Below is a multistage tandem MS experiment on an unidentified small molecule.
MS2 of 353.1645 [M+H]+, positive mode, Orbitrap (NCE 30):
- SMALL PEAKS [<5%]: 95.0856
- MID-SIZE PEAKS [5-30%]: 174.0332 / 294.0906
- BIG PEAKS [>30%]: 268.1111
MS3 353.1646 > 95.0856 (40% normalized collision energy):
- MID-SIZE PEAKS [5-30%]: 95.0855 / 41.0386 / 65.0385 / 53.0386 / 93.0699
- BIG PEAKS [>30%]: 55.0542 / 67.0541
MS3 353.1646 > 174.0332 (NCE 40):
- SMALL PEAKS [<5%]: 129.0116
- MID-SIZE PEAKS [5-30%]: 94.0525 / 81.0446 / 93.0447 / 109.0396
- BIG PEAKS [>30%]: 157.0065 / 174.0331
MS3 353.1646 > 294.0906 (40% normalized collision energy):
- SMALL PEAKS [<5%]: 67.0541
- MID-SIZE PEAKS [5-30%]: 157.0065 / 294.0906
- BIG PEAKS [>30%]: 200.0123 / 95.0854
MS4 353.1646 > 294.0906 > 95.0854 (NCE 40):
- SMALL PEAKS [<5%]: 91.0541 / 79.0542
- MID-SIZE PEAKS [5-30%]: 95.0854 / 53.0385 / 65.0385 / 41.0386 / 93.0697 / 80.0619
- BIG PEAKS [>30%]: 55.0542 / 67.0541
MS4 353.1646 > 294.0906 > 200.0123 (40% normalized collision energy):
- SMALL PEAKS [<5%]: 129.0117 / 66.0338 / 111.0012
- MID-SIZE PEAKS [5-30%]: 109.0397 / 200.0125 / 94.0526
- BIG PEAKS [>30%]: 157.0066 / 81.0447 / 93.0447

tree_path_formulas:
C16H25N4O3S+ -(C9H14N4O3S)-> C7H11+
C16H25N4O3S+ -(C11H17NO)-> C5H8N3O2S+
C16H25N4O3S+ -(C3H9N)-> C13H16N3O3S+ -(C6H5N3O3S)-> C7H11+
C16H25N4O3S+ -(C3H9N)-> C13H16N3O3S+ -(C7H10)-> C6H6N3O3S+
Formula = C16H24N4O3S
Class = Lipids and lipid-like molecules > Prenol lipids > Monoterpenoids
Smiles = N(C(=O)NS(=O)(=O)c1cnccc1NC1CC2CCC1C2)C(C)C
